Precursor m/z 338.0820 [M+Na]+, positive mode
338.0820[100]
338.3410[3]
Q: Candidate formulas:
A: C17H17NO3S (-0.4 ppm), C12H18ClN5OS (+2.3 ppm), C18H10FN5 (+2.4 ppm), C14H15F2NO5 (+3.0 ppm), C10H20ClFN3O3P (+4.1 ppm); 25 CHNOPSFCl formulas within 5 ppm
Q: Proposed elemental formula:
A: C17H17NO3S
Q: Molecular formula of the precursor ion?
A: C17H17NNaO3S+
Q: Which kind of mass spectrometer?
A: Orbitrap ID-X
Q: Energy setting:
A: 20% (normalized)
